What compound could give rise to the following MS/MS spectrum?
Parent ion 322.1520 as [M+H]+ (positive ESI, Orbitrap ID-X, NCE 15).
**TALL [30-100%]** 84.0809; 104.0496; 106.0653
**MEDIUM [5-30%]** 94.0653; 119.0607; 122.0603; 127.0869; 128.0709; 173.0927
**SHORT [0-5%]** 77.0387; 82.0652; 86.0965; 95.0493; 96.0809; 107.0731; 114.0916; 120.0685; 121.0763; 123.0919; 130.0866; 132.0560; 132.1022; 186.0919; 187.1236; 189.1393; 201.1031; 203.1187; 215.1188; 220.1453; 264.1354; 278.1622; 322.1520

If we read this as [M+H]+, the neutral should be 322.1520 - 1.0073 = 321.1447 Da.
Accurate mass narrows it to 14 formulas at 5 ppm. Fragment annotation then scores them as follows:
C17H18F3N3 -1.7 ppm, 81%
C14H19N5O4 +3.2 ppm, 100%
C12H21F2N5OS +3.8 ppm, 88%
C12H16FN9O -4.5 ppm, 90%
Second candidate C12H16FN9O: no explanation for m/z 128.0709. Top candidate C14H19N5O4: C6H10NO2+.
Selected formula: C14H19N5O4 (error +3.2 ppm, RDBE 8).
Here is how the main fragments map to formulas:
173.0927 C7H13N2O3+, loss of C7H7N3O
128.0709 C6H10NO2+, loss of C8H10N4O2
122.0603 C7H8NO+, loss of C7H12N4O3
106.0653 C7H8N+, loss of C7H12N4O4
104.0496 C7H6N+, loss of C7H14N4O4
94.0653 C6H8N+, loss of C8H12N4O4
84.0809 C5H10N+, loss of C9H10N4O4
Q: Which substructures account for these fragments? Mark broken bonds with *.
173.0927 *C(=O)NCCCCC(N)C(=O)O
128.0709 *CCCCC(N)C(=O)O
84.0809 *CCCCC(*)N
Record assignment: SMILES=[N-]=[N+]=Nc1ccccc1COC(=O)NCCCCC(N)C(=O)O; formula=C14H19N5O4
